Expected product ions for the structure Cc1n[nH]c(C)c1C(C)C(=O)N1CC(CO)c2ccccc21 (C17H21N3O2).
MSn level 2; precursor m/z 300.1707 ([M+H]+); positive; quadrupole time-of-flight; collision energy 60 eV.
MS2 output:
80.051 5 C5H6N+
82.066 14 C5H8N+
83.074 7 C5H9N+
95.061 3 C5H7N2+
97.077 5 C5H9N2+
108.069 4 C6H8N2+
115.055 4 C9H7+
117.058 13 C8H7N+
123.092 100 C7H11N2+
130.066 7 C9H8N+
132.081 5 C9H10N+
143.073 5 C10H9N+
Collision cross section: 174.9
